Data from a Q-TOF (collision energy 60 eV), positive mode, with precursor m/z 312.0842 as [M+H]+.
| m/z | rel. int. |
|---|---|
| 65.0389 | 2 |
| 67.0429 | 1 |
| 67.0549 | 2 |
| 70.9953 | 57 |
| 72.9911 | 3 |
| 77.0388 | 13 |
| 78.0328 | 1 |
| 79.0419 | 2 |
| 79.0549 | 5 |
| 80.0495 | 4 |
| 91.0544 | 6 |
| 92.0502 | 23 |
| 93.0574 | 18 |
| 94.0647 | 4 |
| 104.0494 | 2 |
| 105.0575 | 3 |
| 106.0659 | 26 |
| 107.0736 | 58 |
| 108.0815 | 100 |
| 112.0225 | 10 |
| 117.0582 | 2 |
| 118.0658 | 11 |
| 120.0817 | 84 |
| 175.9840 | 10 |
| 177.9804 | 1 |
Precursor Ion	C13H18N3O2S2+
Fragments	120.0817 C8H10N+, 108.0815 C7H10N+, 107.0736 C7H9N+
Formula	C13H17N3O2S2
Rdbe	7
Groups	sulfonamide, pyridine, thiazole
Smiles	Cc1nc(C)c(S(=O)(=O)NCCc2ccncc2C)s1
